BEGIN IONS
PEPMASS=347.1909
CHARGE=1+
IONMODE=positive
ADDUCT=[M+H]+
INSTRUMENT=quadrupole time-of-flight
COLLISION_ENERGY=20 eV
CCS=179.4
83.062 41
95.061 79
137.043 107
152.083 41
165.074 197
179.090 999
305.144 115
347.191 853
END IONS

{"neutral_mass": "346.1827", "formula": "C18H26N4OS", "rdbe": "8", "groups": "urea; thioether; benzene ring; pyrazole", "smiles": "CC(C)Sc1ccc(C(C)NC(=O)N(C)Cc2cnn(C)c2)cc1"}
